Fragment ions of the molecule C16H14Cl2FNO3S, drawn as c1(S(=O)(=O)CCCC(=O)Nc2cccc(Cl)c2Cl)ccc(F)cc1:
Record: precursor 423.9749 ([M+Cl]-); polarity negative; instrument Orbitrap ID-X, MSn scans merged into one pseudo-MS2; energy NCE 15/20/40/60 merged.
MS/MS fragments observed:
| m/z | rel. int. |
|---|---|
| 63.962 | 2 |
| 75.024 | 3 |
| 95.030 | 51 |
| 158.992 | 100 |
| 387.998 | 25 |
